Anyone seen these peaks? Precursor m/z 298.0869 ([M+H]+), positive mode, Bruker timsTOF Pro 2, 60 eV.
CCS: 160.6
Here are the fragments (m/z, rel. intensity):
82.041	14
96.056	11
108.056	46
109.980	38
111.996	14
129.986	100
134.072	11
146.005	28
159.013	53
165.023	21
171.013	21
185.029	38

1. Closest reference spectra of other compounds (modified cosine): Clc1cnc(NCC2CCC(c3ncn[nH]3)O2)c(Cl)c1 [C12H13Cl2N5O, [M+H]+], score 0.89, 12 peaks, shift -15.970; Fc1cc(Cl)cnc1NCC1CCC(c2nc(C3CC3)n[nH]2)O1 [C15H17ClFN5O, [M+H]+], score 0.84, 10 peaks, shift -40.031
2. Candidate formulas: C12H13ClFN5O (+1.2 ppm), C14H13F2NO4 (-5.5 ppm), C7H13F2N7O2S (-7.8 ppm), C14H16ClNO4 (+9.6 ppm); 43 CHNOPSFCl formulas within 10 ppm
3. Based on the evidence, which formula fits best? C12H13ClFN5O
4. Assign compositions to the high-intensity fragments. 185.029 C8H7ClFN2+; 171.013 C7H5ClFN2+; 159.013 C6H5ClFN2+; 129.986 C5H2ClFN+; 96.056 C4H6N3+
5. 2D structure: Fc1cc(Cl)cnc1NCC1CCC(c2ncn[nH]2)O1
